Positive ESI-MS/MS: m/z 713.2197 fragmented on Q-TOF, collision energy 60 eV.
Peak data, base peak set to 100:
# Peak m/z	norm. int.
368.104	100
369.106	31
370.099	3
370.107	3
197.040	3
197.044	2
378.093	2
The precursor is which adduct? [2M+Na]+. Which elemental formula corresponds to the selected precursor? C34H38N6NaO6S2+. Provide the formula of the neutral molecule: C17H19N3O3S. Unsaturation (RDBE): 10. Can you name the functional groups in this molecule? amide, thioether, benzene ring. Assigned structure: Cc1cc(C(=O)N2CSCC2C(=O)Nc2cccc(C)c2C)on1.
